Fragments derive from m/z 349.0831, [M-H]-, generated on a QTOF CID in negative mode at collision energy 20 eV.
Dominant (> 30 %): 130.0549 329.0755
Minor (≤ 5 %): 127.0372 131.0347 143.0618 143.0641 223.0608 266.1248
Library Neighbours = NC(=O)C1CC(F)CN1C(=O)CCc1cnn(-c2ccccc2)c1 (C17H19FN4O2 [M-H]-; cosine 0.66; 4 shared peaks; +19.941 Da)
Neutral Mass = 350.0901
Formula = C17H16F2N2O2S
Fragments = 329.0755 C17H14FN2O2S-
Smiles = CCN(c1ccc2[nH]ccc2c1)S(=O)(=O)Cc1c(F)cccc1F
